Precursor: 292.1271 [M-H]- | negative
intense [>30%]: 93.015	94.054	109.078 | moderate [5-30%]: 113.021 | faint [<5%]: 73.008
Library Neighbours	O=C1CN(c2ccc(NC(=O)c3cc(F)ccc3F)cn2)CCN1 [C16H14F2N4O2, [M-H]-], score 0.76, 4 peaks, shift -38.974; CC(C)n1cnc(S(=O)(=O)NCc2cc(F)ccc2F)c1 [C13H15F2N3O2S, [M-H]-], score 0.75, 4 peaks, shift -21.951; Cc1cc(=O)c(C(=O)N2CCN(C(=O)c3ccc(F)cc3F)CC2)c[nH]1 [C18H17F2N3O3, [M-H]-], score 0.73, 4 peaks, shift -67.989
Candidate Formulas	C10H23N5OS2 (-0.1 ppm), C15H17F2N3O (+1.4 ppm), C11H24N3O2PS (+5.8 ppm); 19 CHNOPSFCl formulas within 10 ppm
Formula	C15H17F2N3O
Fragments	113.021 C6H3F2-, 94.054 C5H6N2-
Rdbe	8
Smiles	CC(C)c1nccn1CC(=O)NCc1cc(F)cc(F)c1
Instrument	Bruker timsTOF Pro 2
Collision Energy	60 eV
Ccs	169.5
